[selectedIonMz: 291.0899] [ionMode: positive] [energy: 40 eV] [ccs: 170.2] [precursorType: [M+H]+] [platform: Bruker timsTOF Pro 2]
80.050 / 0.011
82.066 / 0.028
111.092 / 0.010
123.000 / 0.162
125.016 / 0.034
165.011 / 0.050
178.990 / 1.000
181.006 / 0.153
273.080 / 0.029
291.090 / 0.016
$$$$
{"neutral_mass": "290.0822", "precursor_ion": "C15H16ClN2O2+", "fragments": "181.006 C9H6ClO2+, 178.990 C9H4ClO2+, 123.000 C7H4Cl+", "diagnostic_ions": "125.016 = chlorobenzyl", "formula": "C15H15ClN2O2", "rdbe": "9", "groups": "amide, secondary amine, benzene ring, pyrrolidine, furan, aryl chloride", "smiles": "O=C(c1cc2cc(Cl)ccc2o1)N1CC2CNCC2C1"}
